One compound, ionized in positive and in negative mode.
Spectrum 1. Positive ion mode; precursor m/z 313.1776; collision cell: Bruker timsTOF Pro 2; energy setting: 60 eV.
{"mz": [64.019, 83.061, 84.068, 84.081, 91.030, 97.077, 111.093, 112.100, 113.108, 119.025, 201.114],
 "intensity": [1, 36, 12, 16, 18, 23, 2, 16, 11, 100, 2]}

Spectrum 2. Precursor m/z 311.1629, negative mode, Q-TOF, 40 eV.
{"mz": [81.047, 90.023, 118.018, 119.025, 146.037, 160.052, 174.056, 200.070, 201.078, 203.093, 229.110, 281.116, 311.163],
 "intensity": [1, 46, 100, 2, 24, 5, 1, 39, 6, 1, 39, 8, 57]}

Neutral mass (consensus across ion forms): 312.1703 from 313.1776 as [M+H]+; 312.1702 from 311.1629 as [M-H]-
Elemental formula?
C16H20N6O
Assign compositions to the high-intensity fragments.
from the [M-H]- precursor, 281.116 C14H13N6O-; 229.110 C12H13N4O-; 200.070 C10H8N4O-; 146.037 C7H4N3O-; 90.023 C5H2N2-
SMILES:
CCN1CCN(C(=O)c2c[nH]c(C#N)c2)CC1c1nccn1C
Substance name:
4-[4-ethyl-3-(1-methyl-1H-imidazol-2-yl)piperazine-1-carbonyl]-1H-pyrrole-2-carbonitrile
